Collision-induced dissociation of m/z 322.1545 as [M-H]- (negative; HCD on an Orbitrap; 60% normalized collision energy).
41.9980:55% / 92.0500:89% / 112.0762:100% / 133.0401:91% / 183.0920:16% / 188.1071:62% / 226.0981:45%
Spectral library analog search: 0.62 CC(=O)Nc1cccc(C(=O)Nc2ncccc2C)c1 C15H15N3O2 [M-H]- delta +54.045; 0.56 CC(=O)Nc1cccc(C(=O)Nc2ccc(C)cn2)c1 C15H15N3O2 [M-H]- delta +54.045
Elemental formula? C19H21N3O2
Main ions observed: 226.0981 C13H12N3O-, 188.1071 C12H14NO-, 183.0920 C12H11N2-, 133.0401 C7H5N2O-, 112.0762 C6H10NO-, 92.0500 C6H6N-, 41.9980 CNO-
Functional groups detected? amide, benzene ring, pyridine
Elucidated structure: c1c(NC(=O)C2CCCC2)cccc1C(=O)Nc1cc(C)ccn1
